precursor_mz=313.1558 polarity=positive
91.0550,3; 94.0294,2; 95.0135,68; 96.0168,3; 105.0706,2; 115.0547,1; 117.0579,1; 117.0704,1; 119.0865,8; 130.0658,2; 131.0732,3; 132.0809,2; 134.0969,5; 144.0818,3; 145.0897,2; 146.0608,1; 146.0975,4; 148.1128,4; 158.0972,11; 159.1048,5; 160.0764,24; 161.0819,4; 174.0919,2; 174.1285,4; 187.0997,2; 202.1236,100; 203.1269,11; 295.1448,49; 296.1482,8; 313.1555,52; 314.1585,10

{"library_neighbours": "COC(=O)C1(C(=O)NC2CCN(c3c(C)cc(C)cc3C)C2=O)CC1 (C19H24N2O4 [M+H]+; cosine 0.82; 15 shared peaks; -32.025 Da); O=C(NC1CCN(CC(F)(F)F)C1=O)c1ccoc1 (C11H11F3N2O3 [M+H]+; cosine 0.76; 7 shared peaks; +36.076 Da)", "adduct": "[M+H]+", "candidate_formulas": "C18H20N2O3 (+3.6 ppm), C9H25N6O2PS (-3.9 ppm), C13H20F4N2O2 (+7.8 ppm); 36 CHNOPSFCl formulas within 10 ppm", "formula": "C18H20N2O3", "neutral_losses": "H2O (water) to 295.1448", "groups": "amide; lactam; benzene ring; furan", "smiles": "N1(c2c(C)cc(C)cc2C)CCC(NC(=O)c2ccoc2)C1=O", "instrument": "Bruker timsTOF Pro 2", "collision_energy": "20/40/60 eV combined", "ccs": "175.2"}
